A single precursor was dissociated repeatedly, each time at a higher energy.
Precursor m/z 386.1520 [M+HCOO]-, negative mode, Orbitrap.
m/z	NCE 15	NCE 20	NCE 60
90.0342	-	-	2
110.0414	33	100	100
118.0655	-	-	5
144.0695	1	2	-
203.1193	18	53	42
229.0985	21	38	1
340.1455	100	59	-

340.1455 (C19H19FN3O2-) rules the low-energy spectrum, and 110.0414 (C6H5FN-) rules the high-energy one.
1. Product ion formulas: 340.1455 C19H19FN3O2-, 229.0985 C13H13N2O2-, 203.1193 C12H15N2O-, 110.0414 C6H5FN-
2. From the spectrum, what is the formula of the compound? C19H20FN3O2
3. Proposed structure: CCC(=O)N1CCc2ccc(NC(=O)Nc3ccccc3F)cc2C1
